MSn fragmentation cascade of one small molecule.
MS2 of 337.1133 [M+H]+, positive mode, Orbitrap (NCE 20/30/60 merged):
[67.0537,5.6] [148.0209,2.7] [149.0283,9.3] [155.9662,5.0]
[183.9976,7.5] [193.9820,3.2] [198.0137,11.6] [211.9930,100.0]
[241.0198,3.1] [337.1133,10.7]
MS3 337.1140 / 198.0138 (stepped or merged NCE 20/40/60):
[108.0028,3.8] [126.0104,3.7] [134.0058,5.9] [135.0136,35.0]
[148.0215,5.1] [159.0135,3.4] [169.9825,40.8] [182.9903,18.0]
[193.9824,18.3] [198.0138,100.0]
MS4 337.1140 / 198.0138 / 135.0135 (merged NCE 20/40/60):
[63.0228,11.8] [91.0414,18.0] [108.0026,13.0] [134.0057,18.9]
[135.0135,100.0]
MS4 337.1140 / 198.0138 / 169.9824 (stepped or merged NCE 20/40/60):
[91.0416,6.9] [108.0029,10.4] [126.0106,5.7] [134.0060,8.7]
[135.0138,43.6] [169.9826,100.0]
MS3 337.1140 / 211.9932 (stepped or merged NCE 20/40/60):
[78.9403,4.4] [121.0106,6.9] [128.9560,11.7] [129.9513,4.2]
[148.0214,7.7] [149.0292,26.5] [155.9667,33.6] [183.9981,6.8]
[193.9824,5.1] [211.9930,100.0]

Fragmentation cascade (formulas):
C17H22ClN2OS+, minus C8H15N gives C9H7ClNOS+
{"formula": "C17H21ClN2OS", "smiles": "CCn1c(C(=O)NCCC2=CCCCC2)cc2sc(Cl)cc21", "name": "2-CHLORO-N-[2-(CYCLOHEX-1-EN-1-YL)ETHYL]-4-ETHYL-4H-THIENO[3,2-B]PYRROLE-5-CARBOXAMIDE"}
